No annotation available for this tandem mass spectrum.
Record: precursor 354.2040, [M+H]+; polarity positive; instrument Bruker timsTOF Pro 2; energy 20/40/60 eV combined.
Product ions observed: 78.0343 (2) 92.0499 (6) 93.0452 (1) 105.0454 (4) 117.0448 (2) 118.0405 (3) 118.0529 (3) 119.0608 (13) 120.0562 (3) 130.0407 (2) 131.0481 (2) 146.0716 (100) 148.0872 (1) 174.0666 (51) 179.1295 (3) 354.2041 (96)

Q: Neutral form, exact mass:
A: 353.1964
Q: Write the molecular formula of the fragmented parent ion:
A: C18H24N7O+
Q: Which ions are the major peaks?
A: 179.1295 C9H15N4+, 174.0666 C9H8N3O+, 146.0716 C8H8N3+, 120.0562 C6H6N3+, 119.0608 C7H7N2+, 118.0529 C7H6N2+, 105.0454 C6H5N2+, 92.0499 C6H6N+
Q: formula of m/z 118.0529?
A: C7H6N2+
Q: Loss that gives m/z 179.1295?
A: C9H9N3O
Q: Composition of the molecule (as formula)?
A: C18H23N7O
Q: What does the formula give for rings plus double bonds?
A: 11
Q: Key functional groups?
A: amide; pyridine; piperidine; pyrazole
Q: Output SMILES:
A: n1c(C2CCN(C(=O)c3cc(C)nc4c3cnn4C)CC2)n[nH]c1CC
